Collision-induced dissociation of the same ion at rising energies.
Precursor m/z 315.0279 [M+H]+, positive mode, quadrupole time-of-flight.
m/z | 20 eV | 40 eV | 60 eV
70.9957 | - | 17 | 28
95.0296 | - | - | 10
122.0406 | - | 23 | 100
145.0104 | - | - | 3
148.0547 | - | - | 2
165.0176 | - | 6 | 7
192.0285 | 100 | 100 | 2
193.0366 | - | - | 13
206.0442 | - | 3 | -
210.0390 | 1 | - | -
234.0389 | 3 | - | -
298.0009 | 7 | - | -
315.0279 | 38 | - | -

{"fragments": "192.0285 C10H7FNS+; 95.0296 C6H4F+", "formula": "C12H11FN2O3S2", "smiles": "NC(=O)CS(=O)(=O)Cc1csc(-c2ccc(F)cc2)n1"}
